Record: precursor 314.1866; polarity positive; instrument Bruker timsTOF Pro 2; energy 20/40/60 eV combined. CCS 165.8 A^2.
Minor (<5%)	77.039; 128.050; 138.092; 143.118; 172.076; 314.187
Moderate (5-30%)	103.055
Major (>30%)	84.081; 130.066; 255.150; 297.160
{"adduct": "[M+H]+", "diagnostic_ions": "84.081 = tetrahydropyridinium (piperidine type), 77.039 = phenyl", "formula": "C18H23N3O2", "smiles": "NC(=O)CC1CCCCN1C(=O)CCn1ccc2ccccc21"}
